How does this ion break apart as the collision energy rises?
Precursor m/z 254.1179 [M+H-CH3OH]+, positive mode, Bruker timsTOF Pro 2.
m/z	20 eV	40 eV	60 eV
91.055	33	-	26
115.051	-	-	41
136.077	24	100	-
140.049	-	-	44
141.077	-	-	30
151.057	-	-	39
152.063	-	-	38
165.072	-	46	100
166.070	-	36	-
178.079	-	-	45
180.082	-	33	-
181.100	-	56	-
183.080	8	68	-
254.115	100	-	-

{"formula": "C17H19NO3", "smiles": "COC(C(=O)NC1CCCc2occc21)c1ccccc1"}
